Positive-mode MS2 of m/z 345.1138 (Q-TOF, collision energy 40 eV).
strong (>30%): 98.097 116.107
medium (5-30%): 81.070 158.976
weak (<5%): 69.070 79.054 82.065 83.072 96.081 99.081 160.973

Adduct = [M+H]+
Formula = C16H22Cl2N2O2
Smiles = C1(C)CCN(C(=O)NCCCc2ccc(Cl)cc2Cl)C1CO
